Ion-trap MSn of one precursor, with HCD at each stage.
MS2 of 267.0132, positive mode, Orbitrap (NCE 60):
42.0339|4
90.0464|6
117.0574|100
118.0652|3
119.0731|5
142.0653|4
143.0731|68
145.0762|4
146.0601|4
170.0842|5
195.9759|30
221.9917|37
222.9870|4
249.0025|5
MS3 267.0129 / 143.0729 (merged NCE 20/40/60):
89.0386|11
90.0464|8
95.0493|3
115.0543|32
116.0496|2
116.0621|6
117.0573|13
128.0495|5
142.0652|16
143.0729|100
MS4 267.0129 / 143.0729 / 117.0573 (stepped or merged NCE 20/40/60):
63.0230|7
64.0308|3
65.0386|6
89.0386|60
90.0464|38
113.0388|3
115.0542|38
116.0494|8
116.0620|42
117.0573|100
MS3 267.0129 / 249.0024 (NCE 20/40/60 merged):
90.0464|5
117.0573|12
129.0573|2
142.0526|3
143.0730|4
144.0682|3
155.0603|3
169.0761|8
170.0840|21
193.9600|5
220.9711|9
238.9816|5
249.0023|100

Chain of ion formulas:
C11H12BrN2O+, minus CH3BrNO gives C10H9N+, minus C2H2 gives C8H7N+
C11H12BrN2O+, minus H2O gives C11H10BrN2+
In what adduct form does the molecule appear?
[M+H]+
Determine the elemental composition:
C11H11BrN2O
Resolved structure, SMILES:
CC1=NC(C)C(=O)Nc2cc(Br)ccc21
